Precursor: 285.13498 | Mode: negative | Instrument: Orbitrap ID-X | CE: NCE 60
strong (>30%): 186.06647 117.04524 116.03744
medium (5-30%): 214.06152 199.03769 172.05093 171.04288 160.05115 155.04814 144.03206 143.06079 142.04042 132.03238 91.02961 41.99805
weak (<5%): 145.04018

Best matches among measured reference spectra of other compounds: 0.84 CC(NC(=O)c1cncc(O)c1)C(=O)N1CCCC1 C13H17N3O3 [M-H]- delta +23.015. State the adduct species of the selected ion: [M-H]-. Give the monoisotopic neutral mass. 286.1430. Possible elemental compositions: C12H22ClF3N2 (-0.4 ppm), C10H19ClN8 (+0.5 ppm), C15H18N4O2 (-2.5 ppm), C8H23FN6S2 (+4.5 ppm); 12 CHNOPSFCl formulas within 5 ppm. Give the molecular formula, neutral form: C15H18N4O2. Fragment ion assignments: 186.06647 C10H8N3O-, 142.04042 C8H4N3-, 117.04524 C7H5N2-, 116.03744 C7H4N2-, 41.99805 CNO-. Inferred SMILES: CC(NC(=O)c1ccc2cn[nH]c2c1)C(=O)N1CCCC1. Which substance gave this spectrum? N-[1-oxo-1-(pyrrolidin-1-yl)propan-2-yl]-1H-indazole-6-carboxamide.
